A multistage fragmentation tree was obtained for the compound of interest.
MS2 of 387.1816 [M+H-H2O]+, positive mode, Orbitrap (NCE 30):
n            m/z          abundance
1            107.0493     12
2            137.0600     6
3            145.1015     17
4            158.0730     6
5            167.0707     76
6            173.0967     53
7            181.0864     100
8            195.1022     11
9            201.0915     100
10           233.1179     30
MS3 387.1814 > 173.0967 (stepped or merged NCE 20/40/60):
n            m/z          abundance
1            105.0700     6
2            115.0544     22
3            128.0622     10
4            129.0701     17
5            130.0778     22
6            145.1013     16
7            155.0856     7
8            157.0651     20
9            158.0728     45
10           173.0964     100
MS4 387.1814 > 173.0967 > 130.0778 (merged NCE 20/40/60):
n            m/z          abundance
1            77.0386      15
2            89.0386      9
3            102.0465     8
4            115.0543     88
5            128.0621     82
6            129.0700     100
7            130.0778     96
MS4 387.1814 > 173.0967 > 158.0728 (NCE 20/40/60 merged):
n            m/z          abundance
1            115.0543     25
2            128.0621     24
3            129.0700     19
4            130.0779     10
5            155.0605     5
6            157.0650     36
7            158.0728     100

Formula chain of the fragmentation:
C22H27O6+ -(C10H14O5)-> C12H13O+ -(C2H3O)-> C10H10+
C22H27O6+ -(C10H14O5)-> C12H13O+ -(CH3)-> C11H10O+
- Which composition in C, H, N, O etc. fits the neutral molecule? C22H28O7
- Origin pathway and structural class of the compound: Shikimates and Phenylpropanoids / Lignans
- Proposed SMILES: O(C)c1cc(C2OC(c3cc(OC)c(O)c(OC)c3)C(C)C2C)cc(OC)c1O
- Name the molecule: Fragransin B2
- Where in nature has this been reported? Licaria aurea
